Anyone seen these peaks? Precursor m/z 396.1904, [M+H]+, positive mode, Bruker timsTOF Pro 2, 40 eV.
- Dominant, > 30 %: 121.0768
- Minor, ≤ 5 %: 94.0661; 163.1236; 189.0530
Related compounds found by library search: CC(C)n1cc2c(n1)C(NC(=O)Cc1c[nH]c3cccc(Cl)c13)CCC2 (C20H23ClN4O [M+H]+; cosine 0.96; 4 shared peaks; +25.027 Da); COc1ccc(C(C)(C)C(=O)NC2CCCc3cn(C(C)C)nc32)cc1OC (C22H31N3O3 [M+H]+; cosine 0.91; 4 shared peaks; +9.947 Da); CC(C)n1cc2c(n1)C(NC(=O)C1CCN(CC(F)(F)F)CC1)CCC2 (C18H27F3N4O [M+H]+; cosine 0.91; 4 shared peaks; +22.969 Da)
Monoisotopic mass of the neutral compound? 395.1821
Formulas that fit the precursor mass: C15H30N3O7P (+2.5 ppm), C20H24F3N3O2 (+2.7 ppm), C12H28F3N5O4S (+4.3 ppm), C15H27F2N5O3S (+7.2 ppm); 87 CHNOPSFCl formulas within 10 ppm
What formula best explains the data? C20H24F3N3O2
Which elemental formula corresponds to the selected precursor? C20H25F3N3O2+
MS2 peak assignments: 189.0530 C9H8F3O+
Hydrogen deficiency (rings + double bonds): 9
Groups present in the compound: amide; benzene ring; pyrazole; trifluoromethyl
What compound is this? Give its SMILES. O=C(Cc1cccc(OCC(F)(F)F)c1)NC1CCCc2cnn(C(C)C)c21
